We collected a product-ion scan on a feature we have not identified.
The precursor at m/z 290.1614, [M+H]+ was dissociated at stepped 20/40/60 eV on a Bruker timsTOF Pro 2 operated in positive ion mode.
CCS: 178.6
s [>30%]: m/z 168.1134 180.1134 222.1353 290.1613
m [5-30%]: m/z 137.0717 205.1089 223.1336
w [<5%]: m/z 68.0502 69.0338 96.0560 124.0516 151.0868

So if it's [M+H]+, the molecule itself is 290.1614 - 1.0073 = 289.1541 Da.
Even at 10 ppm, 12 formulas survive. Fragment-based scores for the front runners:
C14H19N5O2 +0.9 ppm, 100%
C9H20ClN9 +3.8 ppm, 97%
C12H24N3O3P -4.9 ppm, 100%
C13H23NO6 +5.5 ppm, 92%
C12H18F3N5 +9.3 ppm, 95%
Candidate C14H19N5O2 preferred (+0.9 ppm, RDBE 8); candidates such as C12H24N3O3P achieve the same coverage only with more heteroatom kinds.
Assign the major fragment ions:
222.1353 C10H16N5O+, loss of C4H4O
180.1134 C9H14N3O+, loss of C5H6N2O
168.1134 C8H14N3O+, loss of C6H6N2O
151.0868 C8H11N2O+, loss of C6H9N3O
137.0717 C7H9N2O+, loss of C7H11N3O
Bond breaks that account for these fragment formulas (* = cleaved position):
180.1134 *Cn1cc(NC(=O)C(C)(C)C)cn1
168.1134 *n1cc(NC(=O)C(C)(C)C)cn1
So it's CC(C)(C)C(=O)Nc1cnn(Cc2noc(C3CC3)n2)c1, which fits C14H19N5O2.
